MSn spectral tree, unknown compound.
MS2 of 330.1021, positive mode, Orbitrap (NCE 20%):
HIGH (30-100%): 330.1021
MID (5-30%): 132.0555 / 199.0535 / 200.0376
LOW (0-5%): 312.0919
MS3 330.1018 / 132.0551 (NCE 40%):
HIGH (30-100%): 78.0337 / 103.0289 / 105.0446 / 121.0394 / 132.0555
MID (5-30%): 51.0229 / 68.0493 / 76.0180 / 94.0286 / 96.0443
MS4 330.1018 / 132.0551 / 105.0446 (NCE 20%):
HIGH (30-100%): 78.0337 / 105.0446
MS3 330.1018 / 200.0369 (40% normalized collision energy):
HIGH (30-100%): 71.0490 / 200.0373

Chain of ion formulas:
C15H16N5O2S+, minus C8H10N2O2S gives C7H6N3+, minus CHN gives C6H5N2+
Ionized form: [M+H]+
Which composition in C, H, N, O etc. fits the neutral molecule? C15H15N5O2S
Compound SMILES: O=C(NCc1nc2ncccc2[nH]1)c1csc(C2CCCO2)n1
